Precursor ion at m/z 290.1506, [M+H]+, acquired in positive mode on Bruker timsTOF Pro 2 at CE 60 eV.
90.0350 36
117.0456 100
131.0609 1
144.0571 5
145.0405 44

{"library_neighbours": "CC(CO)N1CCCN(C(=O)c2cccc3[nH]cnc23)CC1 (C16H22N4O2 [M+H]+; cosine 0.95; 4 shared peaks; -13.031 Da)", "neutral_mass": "289.1426", "formula": "C15H19N3O3", "fragments": "145.0405 C8H5N2O+; 117.0456 C7H5N2+; 90.0350 C6H4N+", "smiles": "O=C(NC(CO)CC1CCCO1)c1cc2cccnc2[nH]1"}
